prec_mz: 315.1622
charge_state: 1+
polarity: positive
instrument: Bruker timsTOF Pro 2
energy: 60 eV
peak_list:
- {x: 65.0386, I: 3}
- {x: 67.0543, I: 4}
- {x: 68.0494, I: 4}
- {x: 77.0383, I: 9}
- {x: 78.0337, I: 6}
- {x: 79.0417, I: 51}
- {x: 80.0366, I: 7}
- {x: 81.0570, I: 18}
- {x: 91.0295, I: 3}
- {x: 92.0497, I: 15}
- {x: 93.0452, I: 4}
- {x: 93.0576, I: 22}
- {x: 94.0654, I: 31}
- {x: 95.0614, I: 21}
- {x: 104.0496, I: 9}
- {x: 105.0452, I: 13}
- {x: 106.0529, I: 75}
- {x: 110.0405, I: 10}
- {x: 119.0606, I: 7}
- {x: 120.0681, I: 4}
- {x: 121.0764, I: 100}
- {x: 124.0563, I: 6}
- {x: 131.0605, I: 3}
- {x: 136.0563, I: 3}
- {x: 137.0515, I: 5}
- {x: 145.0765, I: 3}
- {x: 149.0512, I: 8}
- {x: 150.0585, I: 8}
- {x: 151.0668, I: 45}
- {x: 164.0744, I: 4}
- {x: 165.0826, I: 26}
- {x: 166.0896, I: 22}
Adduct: [M+H]+
Formula: C17H19FN4O
Smiles: CN(C)c1ccnc(C(=O)N2CCN(C)c3ccc(F)cc32)c1
Name: 2-(7-fluoro-4-methyl-1,2,3,4-tetrahydroquinoxaline-1-carbonyl)-N,N-dimethylpyridin-4-amine
